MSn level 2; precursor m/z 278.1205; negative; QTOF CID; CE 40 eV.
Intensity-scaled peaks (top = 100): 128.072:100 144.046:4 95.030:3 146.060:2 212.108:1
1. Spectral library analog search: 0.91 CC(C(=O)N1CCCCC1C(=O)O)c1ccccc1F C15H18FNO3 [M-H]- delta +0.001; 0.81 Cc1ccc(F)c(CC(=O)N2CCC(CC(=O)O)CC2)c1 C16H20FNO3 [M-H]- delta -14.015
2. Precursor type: [M-H]-
3. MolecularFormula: C15H18FNO3
4. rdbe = 7
5. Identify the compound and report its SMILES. O=C(CCc1ccccc1F)NC1(C(=O)O)CCCC1
